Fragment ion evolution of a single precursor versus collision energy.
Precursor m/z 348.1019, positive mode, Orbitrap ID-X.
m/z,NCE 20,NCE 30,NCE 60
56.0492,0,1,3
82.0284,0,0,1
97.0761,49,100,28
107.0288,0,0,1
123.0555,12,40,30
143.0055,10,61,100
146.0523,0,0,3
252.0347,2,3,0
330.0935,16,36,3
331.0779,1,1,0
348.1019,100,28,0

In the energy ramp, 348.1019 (C16H16ClFN5O+) starts as the base peak and 143.0055 (C7H5ClF+) ends as it.
{"adduct": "[M+H]+", "fragments": "330.0935 C16H14ClFN5+; 143.0055 C7H5ClF+; 123.0555 C6H7N2O+; 97.0761 C5H9N2+", "formula": "C16H15ClFN5O", "smiles": "n1c(NC(=O)c2cn(C)nc2C)ccn1Cc1c(F)cccc1Cl"}
